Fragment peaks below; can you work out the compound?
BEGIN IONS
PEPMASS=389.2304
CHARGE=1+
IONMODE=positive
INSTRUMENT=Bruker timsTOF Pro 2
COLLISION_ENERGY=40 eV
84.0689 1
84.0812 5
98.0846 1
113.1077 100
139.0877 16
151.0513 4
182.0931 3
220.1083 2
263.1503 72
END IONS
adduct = [M+H]+
formula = C19H28N6O3
smiles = Cc1noc(C(C)N2CCN(C(=O)NCc3ccnc(OC(C)C)c3)CC2)n1
name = 4-[1-(3-methyl-1,2,4-oxadiazol-5-yl)ethyl]-N-{[2-(propan-2-yloxy)pyridin-4-yl]methyl}piperazine-1-carboxamide
